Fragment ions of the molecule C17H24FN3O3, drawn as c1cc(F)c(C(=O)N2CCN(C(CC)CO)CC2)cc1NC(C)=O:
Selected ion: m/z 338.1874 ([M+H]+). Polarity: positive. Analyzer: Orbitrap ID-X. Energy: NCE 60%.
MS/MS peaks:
above 30% of base peak: [180.0455 [C9H7FNO2+]]
5-30%: [83.0288 108.0441 [C6H6NO+] 110.0398 [C6H5FN+] 111.0238 138.0347 [C7H5FNO+] 139.0187 152.0504 [C8H7FNO+]]
